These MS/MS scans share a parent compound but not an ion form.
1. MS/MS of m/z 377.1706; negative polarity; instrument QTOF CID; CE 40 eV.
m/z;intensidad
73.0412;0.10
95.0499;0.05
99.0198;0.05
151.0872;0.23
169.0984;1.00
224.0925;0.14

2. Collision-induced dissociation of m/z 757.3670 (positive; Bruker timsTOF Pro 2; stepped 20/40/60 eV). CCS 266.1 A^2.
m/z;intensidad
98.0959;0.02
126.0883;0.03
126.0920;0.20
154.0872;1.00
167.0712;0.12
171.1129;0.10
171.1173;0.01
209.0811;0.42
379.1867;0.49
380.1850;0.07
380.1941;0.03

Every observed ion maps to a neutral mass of 378.1779 from 377.1706 as [M-H]-, 378.1799 from 757.3670 as [2M+H]+.
Q: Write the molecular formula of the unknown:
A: C19H26N2O6
Q: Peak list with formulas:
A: from the [2M+H]+ precursor, 379.1867 C19H27N2O6+; 209.0811 C11H13O4+; 167.0712 C9H11O3+; 154.0872 C8H12NO2+; 126.0920 C7H12NO+
Q: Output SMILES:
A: COc1ccc(C(CC(=O)O)NC(=O)CN2CCCCCC2=O)cc1OC
